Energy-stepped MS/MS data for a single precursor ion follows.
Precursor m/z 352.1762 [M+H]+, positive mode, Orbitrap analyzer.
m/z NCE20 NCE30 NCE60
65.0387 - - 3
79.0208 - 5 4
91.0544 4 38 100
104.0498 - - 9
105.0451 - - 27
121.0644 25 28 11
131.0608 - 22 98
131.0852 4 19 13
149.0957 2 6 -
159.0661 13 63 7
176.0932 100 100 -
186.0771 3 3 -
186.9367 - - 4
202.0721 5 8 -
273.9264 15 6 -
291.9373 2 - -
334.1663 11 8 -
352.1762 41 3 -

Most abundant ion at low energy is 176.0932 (C8H10N5+); at high energy it is 91.0544 (C7H7+).
Based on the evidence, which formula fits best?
C19H21N5O2
Please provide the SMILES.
CC(O)(CCc1ccccc1)C(=O)NCc1nc(-c2ccccn2)n[nH]1
